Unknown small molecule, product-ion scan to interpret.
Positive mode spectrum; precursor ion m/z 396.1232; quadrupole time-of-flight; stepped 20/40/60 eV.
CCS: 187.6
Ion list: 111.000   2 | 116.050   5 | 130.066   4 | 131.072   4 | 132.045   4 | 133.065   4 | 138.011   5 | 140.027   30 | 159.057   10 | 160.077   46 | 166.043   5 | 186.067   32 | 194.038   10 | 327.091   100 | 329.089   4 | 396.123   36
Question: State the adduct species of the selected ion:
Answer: [M+H]+
Question: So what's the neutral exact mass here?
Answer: 395.1149
Question: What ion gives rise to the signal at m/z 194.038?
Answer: C10H9ClNO+
Question: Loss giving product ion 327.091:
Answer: C2H3N3
Question: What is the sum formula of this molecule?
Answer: C20H18ClN5O2
Question: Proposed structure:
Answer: O=C(NC1CCN(c2cccc(Cl)c2)C1=O)c1ccccc1Cn1cncn1
